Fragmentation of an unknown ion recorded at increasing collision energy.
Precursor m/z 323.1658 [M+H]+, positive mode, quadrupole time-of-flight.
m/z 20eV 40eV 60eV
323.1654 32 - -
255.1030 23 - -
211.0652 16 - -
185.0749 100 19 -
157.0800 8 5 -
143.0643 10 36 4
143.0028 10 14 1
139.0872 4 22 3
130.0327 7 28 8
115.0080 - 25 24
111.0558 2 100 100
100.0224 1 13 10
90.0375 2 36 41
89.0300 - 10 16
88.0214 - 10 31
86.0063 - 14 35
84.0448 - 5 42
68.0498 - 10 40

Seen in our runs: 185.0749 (C8H13N2OS+) tops the low-energy scan, 111.0558 (C5H7N2O+) tops the high-energy scan.
1. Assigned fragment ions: 255.1030 C9H15N6OS+, 211.0652 C8H11N4OS+, 185.0749 C8H13N2OS+, 143.0643 C6H11N2S+, 143.0028 C3H3N4OS+, 139.0872 C7H11N2O+, 130.0327 C5H8NOS+, 115.0080 C2H3N4S+
2. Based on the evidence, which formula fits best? C14H22N6OS
3. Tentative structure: CCN(CC(C)C#N)C(=O)CSc1nnnn1C1CCCC1
